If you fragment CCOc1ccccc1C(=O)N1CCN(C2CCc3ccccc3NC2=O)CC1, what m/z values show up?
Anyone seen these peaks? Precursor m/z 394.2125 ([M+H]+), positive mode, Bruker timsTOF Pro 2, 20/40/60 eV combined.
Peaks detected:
65.0383 <3> "C5H5+"
77.0387 <6> "C6H5+"
91.0547 <6> "C7H7+"
93.0338 <11> "C6H5O+"
93.0703 <9> "C7H9+"
103.0545 <10> "C8H7+"
106.0656 <2> "C7H8N+"
121.0289 <73> "C7H5O2+"
121.0653 <77> "C8H9O+"
131.0497 <20> "C9H7O+"
132.0810 <4> "C9H10N+"
149.0603 <80> "C9H9O2+"
192.1027 <3> "C11H14NO2+"
228.1498 <2> "C14H18N3+"
235.1448 <3> "C13H19N2O2+"
244.1444 <3> "C14H18N3O+"
394.2134 <100> "C23H28N3O3+"
CCS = 196.6
